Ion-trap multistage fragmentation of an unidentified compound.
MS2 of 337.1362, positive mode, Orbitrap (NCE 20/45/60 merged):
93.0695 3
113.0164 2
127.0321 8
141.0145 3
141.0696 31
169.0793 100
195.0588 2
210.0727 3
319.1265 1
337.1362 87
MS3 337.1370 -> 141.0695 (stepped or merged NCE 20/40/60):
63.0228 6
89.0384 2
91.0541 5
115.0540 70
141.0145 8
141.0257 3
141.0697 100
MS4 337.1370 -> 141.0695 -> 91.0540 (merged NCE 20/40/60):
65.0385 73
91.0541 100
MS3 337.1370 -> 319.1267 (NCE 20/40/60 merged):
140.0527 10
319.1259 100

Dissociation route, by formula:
C20H21N2OS+ -(C9H12N2OS)-> C11H9+ -(C4H2)-> C7H7+
C20H21N2OS+ -(H2O)-> C20H19N2S+
{"adduct": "[M+H]+", "formula": "C20H20N2OS", "smiles": "CC1CCc2nc(NC(=O)Cc3cccc4ccccc34)sc2C1"}
